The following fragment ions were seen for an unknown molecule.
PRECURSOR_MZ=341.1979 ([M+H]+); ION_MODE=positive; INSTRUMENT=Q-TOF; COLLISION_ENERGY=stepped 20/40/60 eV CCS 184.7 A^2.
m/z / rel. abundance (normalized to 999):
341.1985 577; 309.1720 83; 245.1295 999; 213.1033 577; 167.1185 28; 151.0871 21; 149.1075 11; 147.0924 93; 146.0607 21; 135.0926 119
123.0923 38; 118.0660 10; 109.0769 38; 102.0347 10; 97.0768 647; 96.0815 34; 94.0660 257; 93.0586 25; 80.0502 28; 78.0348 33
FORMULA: C19H24N4O2
GROUPS: methoxy, tertiary amine, nitrile, benzene ring, pyrrolidine, imidazole
SMILES: COC1CC(c2nc(C)c(C)[nH]2)N(CCOc2ccc(C#N)cc2)C1
NAME: 4-{2-[(2S,4R)-2-(4,5-dimethyl-1H-imidazol-2-yl)-4-methoxypyrrolidin-1-yl]ethoxy}benzonitrile
